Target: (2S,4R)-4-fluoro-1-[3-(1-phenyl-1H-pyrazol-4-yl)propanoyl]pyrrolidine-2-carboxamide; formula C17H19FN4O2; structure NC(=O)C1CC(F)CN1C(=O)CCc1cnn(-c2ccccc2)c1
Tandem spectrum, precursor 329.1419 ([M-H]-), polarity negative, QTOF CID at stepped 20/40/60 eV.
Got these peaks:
92.0533:2 111.0558:24[C5H7N2O-] 111.0596:4 121.0380:4 142.0660:3[C10H8N-] 143.0591:3 143.0627:14[C6H8FN2O-] 197.0731:6 214.0983:16[C12H12N3O-] 309.1357:100[C17H17N4O2-]
Ion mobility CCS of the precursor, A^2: 176.0
